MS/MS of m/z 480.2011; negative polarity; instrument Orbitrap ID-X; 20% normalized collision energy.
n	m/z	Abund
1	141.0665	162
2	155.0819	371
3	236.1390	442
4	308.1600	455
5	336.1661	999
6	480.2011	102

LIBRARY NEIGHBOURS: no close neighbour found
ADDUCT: [M+Cl]-
NEUTRAL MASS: 445.2325
FORMULA: C22H31N5O5
FRAGMENTS: 336.1661 C15H22N5O4-, 155.0819 C7H11N2O2-, 141.0665 C6H9N2O2-
SMILES: C(OC(=O)NC(CC(C)C)C(=O)NC(C(=O)NCC(=O)C=[N+]=[N-])C(C)C)c1ccccc1
NAME: Z-Lvg-chn2
